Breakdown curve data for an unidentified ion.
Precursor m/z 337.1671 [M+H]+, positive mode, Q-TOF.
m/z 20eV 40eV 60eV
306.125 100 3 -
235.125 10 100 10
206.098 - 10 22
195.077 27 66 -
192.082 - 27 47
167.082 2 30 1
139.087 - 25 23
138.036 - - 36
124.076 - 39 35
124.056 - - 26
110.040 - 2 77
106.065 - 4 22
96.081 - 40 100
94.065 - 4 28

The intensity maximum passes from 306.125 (C15H17FN3O3+) at low energy to 96.081 (C6H10N+) at high energy.
Molecular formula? C16H21FN4O3
Resolved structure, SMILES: CNC(=O)NC(=O)CN1CCC(C(=O)Nc2ccc(F)cc2)CC1
